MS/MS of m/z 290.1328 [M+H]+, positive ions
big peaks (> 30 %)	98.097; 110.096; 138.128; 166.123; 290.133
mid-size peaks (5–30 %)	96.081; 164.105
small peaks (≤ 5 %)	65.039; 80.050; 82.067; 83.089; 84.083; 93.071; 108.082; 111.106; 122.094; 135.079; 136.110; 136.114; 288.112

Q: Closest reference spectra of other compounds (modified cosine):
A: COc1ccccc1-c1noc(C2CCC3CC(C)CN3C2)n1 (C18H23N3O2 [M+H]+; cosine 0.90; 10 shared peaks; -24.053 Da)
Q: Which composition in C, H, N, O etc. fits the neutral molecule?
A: C15H19N3OS
Q: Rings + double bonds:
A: 8
Q: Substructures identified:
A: tertiary amine, piperidine, pyrrolidine, thiophene
Q: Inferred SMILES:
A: CC1CC2CCC(c3nc(-c4ccsc4)no3)CN2C1
Q: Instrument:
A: Bruker timsTOF Pro 2
Q: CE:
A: stepped 20/40/60 eV
Q: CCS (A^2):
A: 167.8
